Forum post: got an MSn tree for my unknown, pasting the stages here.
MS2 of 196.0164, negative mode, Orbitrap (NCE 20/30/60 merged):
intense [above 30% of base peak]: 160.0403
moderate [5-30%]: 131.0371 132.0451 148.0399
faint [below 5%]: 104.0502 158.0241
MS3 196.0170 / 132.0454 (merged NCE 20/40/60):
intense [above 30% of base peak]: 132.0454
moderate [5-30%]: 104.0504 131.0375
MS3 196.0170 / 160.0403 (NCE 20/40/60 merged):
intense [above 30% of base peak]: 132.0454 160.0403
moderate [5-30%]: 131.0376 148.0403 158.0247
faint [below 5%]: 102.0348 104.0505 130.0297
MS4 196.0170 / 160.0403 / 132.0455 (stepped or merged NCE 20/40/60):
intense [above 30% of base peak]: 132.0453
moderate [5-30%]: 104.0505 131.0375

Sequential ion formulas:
C9H7ClNO2-, minus CHClO gives C8H6NO-
C9H7ClNO2-, minus ClH gives C9H6NO2-, minus CO gives C8H6NO-
ADDUCT: [M+Cl]-
FORMULA: C9H7NO2
CLASS: Hydroxyindoles
NP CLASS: Alkaloids / Tryptophan alkaloids / Simple indole alkaloids
SMILES: O=Cc1c[nH]c2cccc(O)c12
NAME: 4-hydroxy-1H-indole-3-carbaldehyde
